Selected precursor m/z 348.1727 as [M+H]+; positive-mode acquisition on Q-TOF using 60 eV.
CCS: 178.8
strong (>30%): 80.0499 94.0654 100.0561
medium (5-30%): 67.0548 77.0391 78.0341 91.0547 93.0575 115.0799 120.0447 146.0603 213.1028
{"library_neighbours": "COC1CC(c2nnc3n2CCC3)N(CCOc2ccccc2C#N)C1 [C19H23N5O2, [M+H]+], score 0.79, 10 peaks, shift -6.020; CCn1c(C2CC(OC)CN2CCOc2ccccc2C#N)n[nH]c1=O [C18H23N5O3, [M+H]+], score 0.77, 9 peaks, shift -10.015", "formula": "C18H22FN3O3", "fragments": "213.1028 C10H14FN2O2+; 100.0561 C5H7FN+; 94.0654 C6H8N+; 80.0499 C5H6N+; 78.0341 C5H4N+", "diagnostic_ions": "77.0391 = phenyl", "groups": "amide, tertiary amine, nitrile, benzene ring, morpholine, pyrrolidine", "smiles": "c1(OCCN2CC(F)CC2C(=O)N2CCOCC2)ccccc1C#N"}
